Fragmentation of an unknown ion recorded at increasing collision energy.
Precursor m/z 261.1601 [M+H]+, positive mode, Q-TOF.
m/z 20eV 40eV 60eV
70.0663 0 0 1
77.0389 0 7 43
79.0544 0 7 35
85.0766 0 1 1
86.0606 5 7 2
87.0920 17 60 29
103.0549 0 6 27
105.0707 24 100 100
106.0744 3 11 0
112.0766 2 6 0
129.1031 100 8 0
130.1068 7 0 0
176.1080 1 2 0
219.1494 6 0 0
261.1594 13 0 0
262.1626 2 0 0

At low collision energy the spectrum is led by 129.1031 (C6H13N2O+); at high energy, 105.0707 (C8H9+) takes over.
Question: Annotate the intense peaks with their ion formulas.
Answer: 129.1031 C6H13N2O+, 105.0707 C8H9+, 103.0549 C8H7+, 87.0920 C4H11N2+, 79.0544 C6H7+, 77.0389 C6H5+
Question: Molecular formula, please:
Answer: C15H20N2O2
Question: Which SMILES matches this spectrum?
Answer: C1CN(C(C)=O)CCN1C(=O)Cc1ccc(C)cc1
Question: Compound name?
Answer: 1-(4-acetylpiperazin-1-yl)-2-(4-methylphenyl)ethan-1-one
